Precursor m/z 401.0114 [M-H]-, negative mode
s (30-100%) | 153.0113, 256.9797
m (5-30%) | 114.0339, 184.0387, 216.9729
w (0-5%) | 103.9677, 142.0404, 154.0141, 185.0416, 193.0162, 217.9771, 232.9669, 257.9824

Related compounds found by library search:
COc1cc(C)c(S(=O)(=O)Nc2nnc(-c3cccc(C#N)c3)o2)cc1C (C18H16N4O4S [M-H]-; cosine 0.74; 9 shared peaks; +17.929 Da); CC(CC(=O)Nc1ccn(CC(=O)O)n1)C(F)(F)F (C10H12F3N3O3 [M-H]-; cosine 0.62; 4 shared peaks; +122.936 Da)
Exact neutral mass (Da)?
402.0190
Top-ranked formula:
C17H11ClN4O4S
Which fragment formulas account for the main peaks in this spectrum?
216.9729 C8H6ClO3S-, 153.0113 C8H6ClO-
Any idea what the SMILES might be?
O=S(=O)(Nc1nnc(-c2cccc(C#N)c2)o1)c1cc(Cl)cc2c1OCC2
Which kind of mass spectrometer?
Bruker timsTOF Pro 2
Collision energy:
40 eV
CCS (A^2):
190.1
